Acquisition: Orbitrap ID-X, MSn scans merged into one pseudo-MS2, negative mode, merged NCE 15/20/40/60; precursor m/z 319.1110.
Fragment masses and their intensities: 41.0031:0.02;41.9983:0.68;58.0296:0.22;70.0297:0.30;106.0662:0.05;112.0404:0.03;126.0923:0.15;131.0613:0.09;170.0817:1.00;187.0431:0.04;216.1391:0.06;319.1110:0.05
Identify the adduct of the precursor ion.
[M-H]-
What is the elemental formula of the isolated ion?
C16H19N2O3S-
Which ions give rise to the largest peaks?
170.0817 C8H12NO3-; 126.0923 C7H12NO-; 106.0662 C7H8N-; 70.0297 C3H4NO-; 58.0296 C2H4NO-; 41.9983 CNO-
Which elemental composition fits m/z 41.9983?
CNO-
What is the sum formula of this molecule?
C16H20N2O3S
Which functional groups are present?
lactone, amide, aniline nitrogen, benzene ring
Write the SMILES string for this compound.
Cc1cccc(NC(=S)NC(=O)CC2CC(C)(C)OC2=O)c1
